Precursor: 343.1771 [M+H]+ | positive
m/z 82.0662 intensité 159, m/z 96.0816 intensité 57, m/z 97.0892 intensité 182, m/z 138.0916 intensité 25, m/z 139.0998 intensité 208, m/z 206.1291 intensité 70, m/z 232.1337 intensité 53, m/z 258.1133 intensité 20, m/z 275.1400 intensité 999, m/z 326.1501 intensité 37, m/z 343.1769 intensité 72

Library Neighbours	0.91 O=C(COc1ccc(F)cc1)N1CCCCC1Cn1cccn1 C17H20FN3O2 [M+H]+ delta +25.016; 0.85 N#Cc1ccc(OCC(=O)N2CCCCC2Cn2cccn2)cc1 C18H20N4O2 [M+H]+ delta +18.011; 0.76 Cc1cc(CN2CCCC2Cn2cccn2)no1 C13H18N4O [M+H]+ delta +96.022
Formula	C18H22N4O3
Fragments	326.1501 C18H20N3O3+, 275.1400 C15H19N2O3+, 232.1337 C14H18NO2+, 206.1291 C11H16N3O+, 97.0892 C6H11N+, 96.0816 C6H10N+, 82.0662 C5H8N+
Neutral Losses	H3N (ammonia) to 326.1501
Rdbe	10
Smiles	NC(=O)c1ccc(OCC(=O)N2CCCCC2Cn2cccn2)cc1
Instrument	Bruker timsTOF Pro 2
Collision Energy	20/40/60 eV combined
Ccs	173.2
